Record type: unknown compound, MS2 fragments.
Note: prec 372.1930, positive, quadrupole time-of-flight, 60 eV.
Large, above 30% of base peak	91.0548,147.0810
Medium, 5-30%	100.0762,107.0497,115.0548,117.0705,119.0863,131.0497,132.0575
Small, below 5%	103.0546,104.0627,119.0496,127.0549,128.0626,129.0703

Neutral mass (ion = [M+H]+): 372.1930 - 1.0073 = 371.1857 Da.
Searched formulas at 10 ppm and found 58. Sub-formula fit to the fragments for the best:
C13H25N9O2S +1.4 ppm, 100%
C20H25N3O4 +3.3 ppm, 100%
C18H22FN7O -3.4 ppm, 100%
Parsimony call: C20H25N3O4 (+3.3 ppm, RDBE 10) beats C13H25N9O2S, which covers the fragments equally but needs more heteroatom kinds.
Formulas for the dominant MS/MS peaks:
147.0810 C10H11O+, loss of C10H15N3O3
132.0575 C7H6N3+, loss of C13H20O4
119.0863 C9H11+, loss of C11H15N3O4
117.0705 C9H9+, loss of C11H17N3O4
115.0548 C9H7+, loss of C11H19N3O4
107.0497 C7H7O+, loss of C13H19N3O3
91.0548 C7H7+, loss of C13H19N3O4; benzyl/tropylium
Which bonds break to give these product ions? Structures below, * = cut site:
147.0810 *C1CCc2cccc(OC)c21
119.0863 *c1cccc2c1C(*)CC2
117.0705 *c1cccc2c1C(*)CC2
115.0548 *c1cccc2c1C(*)CC2
Everything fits N-[4-(3-ethyl-1,2,4-oxadiazol-5-yl)oxan-4-yl]-7-methoxy-2,3-dihydro-1H-indene-1-carboxamide, C20H25N3O4, SMILES CCc1noc(C2(NC(=O)C3CCc4cccc(OC)c43)CCOCC2)n1.
